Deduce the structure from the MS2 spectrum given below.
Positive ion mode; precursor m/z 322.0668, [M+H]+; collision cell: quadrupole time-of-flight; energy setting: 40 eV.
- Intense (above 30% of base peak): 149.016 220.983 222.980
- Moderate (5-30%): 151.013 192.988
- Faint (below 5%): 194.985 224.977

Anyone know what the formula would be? C16H16ClNO2S
Top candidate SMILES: O=C(NCC1CCCO1)c1ccc(-c2ccc(Cl)cc2)s1
